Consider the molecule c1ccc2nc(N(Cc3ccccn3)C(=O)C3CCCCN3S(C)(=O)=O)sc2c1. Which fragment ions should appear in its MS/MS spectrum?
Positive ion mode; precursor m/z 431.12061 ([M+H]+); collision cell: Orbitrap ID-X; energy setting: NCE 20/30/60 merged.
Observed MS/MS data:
<pre>
(83.07281,3) "C5H9N+"
(84.08062,46) "C5H10N+"
(110.05993,3) "C6H8NO+"
(162.05831,100) "C6H12NO2S+"
(225.04822,7) "C13H9N2S+"
(242.07473,37) "C13H12N3S+"
(431.12030,28) "C20H23N4O3S2+"
</pre>
